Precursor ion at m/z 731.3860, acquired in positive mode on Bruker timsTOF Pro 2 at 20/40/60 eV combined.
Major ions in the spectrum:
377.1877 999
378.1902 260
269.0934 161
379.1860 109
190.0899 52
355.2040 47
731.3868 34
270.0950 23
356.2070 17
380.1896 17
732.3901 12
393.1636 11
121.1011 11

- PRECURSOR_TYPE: [2M+Na]+
- Calc. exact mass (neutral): 354.1977
- Top-ranked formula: C18H30N2O3S
- How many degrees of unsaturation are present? 5
- In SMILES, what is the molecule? CCCS(=O)(=O)N1CCCCC1C(=O)N1CC2(CCC2)C1C1CC1
